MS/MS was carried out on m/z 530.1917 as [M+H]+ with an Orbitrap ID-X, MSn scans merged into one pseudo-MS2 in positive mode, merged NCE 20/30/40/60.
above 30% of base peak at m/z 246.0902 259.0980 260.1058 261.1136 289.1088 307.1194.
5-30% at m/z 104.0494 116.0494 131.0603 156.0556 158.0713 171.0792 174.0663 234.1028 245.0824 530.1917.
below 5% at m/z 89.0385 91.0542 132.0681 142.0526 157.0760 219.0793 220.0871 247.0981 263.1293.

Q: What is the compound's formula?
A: C28H22F3N7O
Q: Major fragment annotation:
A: 289.1088 C17H13N4O+; 261.1136 C16H13N4+; 259.0980 C16H11N4+; 245.0824 C15H9N4+; 104.0494 C7H6N+
Q: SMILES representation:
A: Cc1cn(-c2cc(NC(=O)c3ccc(C)c(Nc4nccc(-c5cccnc5)n4)c3)cc(C(F)(F)F)c2)cn1
Q: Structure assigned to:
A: Nilotinib
